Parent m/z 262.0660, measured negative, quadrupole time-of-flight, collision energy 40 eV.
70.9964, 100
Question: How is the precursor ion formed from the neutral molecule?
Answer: [M-H]-
Question: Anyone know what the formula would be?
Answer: C12H13N3O2S
Question: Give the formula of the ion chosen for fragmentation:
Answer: C12H12N3O2S-
Question: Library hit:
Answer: N-[(2-methoxyphenyl)methyl]-4-methyl-1,2,3-thiadiazole-5-carboxamide
Question: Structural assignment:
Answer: COc1ccccc1CNC(=O)c1snnc1C
